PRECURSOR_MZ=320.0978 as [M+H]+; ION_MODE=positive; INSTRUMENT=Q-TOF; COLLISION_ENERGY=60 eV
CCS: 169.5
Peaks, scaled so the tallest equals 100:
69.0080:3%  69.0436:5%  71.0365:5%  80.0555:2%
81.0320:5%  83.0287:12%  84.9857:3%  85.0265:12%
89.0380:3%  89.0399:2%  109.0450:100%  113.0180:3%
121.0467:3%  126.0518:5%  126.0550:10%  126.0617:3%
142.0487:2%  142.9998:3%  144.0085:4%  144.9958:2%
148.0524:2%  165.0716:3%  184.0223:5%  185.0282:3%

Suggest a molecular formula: C14H14FN5OS. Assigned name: 3-{[1-(4-fluorophenyl)propyl]sulfanyl}-6-methyl-[1,2,4]triazolo[4,3-b][1,2,4]triazin-7-ol. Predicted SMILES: CCC(Sc1nnc2nc(O)c(C)nn12)c1ccc(F)cc1.
